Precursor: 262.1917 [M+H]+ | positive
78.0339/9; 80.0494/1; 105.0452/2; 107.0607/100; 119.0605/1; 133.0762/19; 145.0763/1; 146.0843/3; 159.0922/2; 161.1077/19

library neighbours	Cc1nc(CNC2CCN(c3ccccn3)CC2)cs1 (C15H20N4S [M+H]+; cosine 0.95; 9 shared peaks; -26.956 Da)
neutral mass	261.1841
formula	C15H23N3O
precursor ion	C15H24N3O+
smiles	OC1CCC(NC2CCN(c3ccccn3)CC2)C1
instrument	Bruker timsTOF Pro 2
collision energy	40 eV
ccs	158.5
